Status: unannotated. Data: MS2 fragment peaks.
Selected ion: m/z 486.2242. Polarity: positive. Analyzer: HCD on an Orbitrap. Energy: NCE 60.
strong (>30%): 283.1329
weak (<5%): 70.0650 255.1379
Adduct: [M+H]+
Neutral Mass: 485.2162
Precursor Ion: C25H32N3O7+
Fragments: 283.1329 C18H19O3+, 255.1379 C17H19O2+, 70.0650 C4H8N+
Formula: C25H31N3O7
Rdbe: 12
Class: Coumarins and derivatives
Groups: carboxylic acid; amide; urea; benzene ring; furan
Name: EiM07-29236
Smiles: Cc1c(CC(=O)NC(CCCNC(N)=O)C(=O)O)c(=O)oc2c(C)c3occ(C(C)(C)C)c3cc12
